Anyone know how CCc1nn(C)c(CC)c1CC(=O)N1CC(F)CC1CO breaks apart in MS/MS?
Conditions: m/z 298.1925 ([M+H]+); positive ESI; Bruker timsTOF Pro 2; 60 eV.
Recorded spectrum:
{"data": [[70.0659, 7], [80.0501, 5], [82.0655, 9], [95.0612, 6], [96.0814, 9], [108.0690, 6], [109.0764, 7], [121.0764, 22], [123.0921, 60], [135.0921, 28], [136.0997, 34], [151.1234, 100]]}
Collision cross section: 172.7
